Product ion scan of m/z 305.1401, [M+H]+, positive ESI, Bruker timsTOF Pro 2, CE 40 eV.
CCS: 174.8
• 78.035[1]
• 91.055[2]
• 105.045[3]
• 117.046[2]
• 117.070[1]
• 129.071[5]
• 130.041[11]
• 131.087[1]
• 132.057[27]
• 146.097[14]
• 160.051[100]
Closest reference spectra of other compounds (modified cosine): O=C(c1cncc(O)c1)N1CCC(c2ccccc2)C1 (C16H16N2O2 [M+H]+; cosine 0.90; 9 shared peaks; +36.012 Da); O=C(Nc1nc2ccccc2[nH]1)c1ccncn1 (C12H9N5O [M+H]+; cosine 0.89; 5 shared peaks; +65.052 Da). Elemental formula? C18H16N4O. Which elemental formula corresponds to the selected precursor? C18H17N4O+. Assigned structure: O=C(c1cnc2nccnc2c1)N1CCC(c2ccccc2)C1.
